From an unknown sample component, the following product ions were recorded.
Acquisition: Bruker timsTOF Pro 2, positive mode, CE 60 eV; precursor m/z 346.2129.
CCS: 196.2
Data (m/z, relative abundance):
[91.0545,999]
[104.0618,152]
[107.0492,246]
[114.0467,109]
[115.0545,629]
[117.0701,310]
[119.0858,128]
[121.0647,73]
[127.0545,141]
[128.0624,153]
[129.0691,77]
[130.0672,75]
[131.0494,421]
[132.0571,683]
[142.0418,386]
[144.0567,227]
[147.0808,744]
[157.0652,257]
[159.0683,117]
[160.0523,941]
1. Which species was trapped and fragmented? [M+H]+
2. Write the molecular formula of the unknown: C19H27N3O3
3. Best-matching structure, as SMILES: COc1ccc(C2CC2C(=O)NCCN2CCN(C(C)=O)CC2)cc1
